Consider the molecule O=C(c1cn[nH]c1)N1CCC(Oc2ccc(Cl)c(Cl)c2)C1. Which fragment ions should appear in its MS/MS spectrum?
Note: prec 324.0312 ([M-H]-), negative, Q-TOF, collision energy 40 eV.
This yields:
94.0158  3% / 124.9805  21% / 160.9566  100% / 162.0671  14%
